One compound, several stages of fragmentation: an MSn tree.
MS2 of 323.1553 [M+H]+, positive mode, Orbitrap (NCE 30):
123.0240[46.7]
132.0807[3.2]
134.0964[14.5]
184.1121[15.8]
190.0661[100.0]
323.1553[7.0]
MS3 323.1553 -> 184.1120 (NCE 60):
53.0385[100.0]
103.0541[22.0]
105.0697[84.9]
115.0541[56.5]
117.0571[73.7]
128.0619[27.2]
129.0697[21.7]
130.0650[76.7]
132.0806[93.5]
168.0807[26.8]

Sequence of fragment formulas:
C20H20FN2O+ -(C7H6FNO)-> C13H14N+
{"formula": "C20H19FN2O", "smiles": "c1cccc2c1CN(CC#CCNC(=O)c1cccc(F)c1)CC2"}
